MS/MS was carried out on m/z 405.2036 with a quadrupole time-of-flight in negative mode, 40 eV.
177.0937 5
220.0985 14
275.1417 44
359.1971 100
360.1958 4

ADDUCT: [M+HCOO]-
FORMULA: C20H28N2O4
FRAGMENTS: 359.1971 C20H27N2O4-; 275.1417 C15H19N2O3-; 220.0985 C12H14NO3-; 177.0937 C11H13O2-
NEUTRAL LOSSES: CH2O2 (formic acid from the adduct) to 359.1971
RDBE: 8
SMILES: NC(=O)C1CCC(CNC(=O)c2cccc(OCC3CCCO3)c2)CC1
